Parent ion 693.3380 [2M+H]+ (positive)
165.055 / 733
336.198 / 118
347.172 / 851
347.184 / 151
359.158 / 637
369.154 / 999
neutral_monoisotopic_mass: 346.1641
What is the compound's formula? C17H22N4O4
Ring/double-bond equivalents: 9
What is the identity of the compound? 3,4-dimethoxy-N-methyl-N-{[(2S,3S)-3-(1H-1,2,4-triazol-5-yl)oxolan-2-yl]methyl}benzamide
Top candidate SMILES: COc1ccc(C(=O)N(C)CC2OCCC2c2ncn[nH]2)cc1OC
Instrument: Bruker timsTOF Pro 2
Which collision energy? stepped 20/40/60 eV
CCS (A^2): 256.5
